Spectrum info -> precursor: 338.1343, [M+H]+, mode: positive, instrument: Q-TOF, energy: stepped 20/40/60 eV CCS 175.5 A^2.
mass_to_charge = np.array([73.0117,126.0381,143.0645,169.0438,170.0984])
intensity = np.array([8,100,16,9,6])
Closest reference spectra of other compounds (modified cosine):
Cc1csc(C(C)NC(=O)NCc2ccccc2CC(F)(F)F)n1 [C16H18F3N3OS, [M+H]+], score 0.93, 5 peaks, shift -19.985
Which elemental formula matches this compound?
C16H20FN3O2S
Annotation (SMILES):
Cc1cnc(C(C)NC(=O)NC(C)COc2ccccc2F)s1
Chemical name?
1-[1-(2-fluorophenoxy)propan-2-yl]-3-[1-(5-methyl-1,3-thiazol-2-yl)ethyl]urea
